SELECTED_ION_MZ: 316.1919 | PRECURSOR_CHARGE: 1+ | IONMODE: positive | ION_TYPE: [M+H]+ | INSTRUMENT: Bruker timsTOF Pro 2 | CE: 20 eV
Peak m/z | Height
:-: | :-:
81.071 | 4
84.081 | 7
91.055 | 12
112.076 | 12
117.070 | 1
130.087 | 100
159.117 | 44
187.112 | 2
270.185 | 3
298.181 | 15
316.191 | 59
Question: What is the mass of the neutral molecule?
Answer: 315.1834
Question: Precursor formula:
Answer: C19H26NO3+
Question: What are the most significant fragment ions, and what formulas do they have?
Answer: 298.181 C19H24NO2+, 159.117 C12H15+, 130.087 C6H12NO2+, 112.076 C6H10NO+, 91.055 C7H7+, 84.081 C5H10N+, 81.071 C6H9+
Question: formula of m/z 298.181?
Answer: C19H24NO2+
Question: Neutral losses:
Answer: H2O (water) to 298.181
Question: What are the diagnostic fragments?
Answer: 91.055 = benzyl/tropylium; 84.081 = tetrahydropyridinium (piperidine type)
Question: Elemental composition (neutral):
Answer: C19H25NO3
Question: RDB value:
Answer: 8
Question: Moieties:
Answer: carboxylic acid, amide, benzene ring, piperidine
Question: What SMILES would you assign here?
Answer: O=C(O)C1CCCN(C(=O)C2CCC(c3ccccc3)CC2)C1
